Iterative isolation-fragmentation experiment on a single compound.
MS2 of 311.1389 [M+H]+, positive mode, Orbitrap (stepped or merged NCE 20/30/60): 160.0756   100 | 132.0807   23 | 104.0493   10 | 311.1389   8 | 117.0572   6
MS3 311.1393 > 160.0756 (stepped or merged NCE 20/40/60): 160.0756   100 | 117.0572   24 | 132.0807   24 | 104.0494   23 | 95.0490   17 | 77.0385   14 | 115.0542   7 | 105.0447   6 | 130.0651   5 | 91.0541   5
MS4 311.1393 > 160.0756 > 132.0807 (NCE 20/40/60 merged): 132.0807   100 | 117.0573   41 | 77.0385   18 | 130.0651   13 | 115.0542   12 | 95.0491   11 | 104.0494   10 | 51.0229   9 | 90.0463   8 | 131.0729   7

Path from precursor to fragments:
C18H19N2O3+ -(C8H9NO2)-> C10H10NO+ -(CO)-> C9H10N+
1. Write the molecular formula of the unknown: C18H18N2O3
2. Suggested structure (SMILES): N1(c2ccccc2)CC(NC(=O)COc2ccccc2)CC1=O
